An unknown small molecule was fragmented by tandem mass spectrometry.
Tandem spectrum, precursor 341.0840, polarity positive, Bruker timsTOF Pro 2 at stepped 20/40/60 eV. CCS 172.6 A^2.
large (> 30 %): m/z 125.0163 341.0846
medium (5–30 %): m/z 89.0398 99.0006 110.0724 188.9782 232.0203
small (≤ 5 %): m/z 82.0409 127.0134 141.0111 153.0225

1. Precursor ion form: [M+H]+
2. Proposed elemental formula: C14H17ClN4O2S
3. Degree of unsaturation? 8
4. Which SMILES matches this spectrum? C1(c2nncn2CCNS(=O)(=O)c2c(C)cccc2Cl)CC1
